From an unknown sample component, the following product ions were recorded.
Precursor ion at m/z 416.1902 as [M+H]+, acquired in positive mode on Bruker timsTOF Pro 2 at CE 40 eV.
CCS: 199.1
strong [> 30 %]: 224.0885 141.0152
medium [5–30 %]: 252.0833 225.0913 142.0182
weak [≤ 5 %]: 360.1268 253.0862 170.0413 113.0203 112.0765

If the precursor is [M+H]+, then M = 416.1902 - 1.0073 = 415.1829 Da.
Exam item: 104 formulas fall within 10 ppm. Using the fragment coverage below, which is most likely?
C23H27ClFN3O +0.6 ppm, 99%
C22H27FN3O2P +1.0 ppm, 100%
C21H23F2N5O2 +2.3 ppm, 100%
Coverage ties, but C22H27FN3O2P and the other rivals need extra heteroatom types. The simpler C21H23F2N5O2 is right (+2.3 ppm; RDBE 12).
Fragment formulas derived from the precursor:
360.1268 C17H16F2N5O2+, loss of butene (C4H8)
252.0833 C13H12F2NO2+, loss of C8H12N4
224.0885 C12H12F2NO+, loss of C9H12N4O
141.0152 C7H3F2O+, loss of C14H21N5O
Q: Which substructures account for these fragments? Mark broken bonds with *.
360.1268 *n1cc(C#N)c(NC(=O)C2CCN(C(=O)c3ccc(F)cc3F)CC2)n1
252.0833 *C(=O)C1CCN(C(=O)c2ccc(F)cc2F)CC1
224.0885 *C1CCN(C(=O)c2ccc(F)cc2F)CC1
141.0152 *C(=O)c1ccc(F)cc1F
This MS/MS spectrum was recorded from CC(C)(C)n1cc(C#N)c(NC(=O)C2CCN(C(=O)c3ccc(F)cc3F)CC2)n1, which has the formula C21H23F2N5O2.
